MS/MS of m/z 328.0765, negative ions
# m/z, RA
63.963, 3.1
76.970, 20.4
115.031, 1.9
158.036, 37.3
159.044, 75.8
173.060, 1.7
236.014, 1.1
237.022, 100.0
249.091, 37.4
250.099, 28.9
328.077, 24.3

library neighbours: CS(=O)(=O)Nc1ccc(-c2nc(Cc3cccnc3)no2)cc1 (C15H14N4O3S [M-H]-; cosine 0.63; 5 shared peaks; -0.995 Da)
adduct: [M-H]-
candidate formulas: C9H15N9OS2 (-1.0 ppm), C16H15N3O3S (+1.1 ppm), C15H20ClNO3S (-4.5 ppm); 36 CHNOPSFCl formulas within 5 ppm
formula: C16H15N3O3S
precursor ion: C16H14N3O3S-
smiles: CS(=O)(=O)Nc1ccc2ncn(Cc3ccccc3)c(=O)c2c1
instrument: Orbitrap ID-X
collision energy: NCE 45%
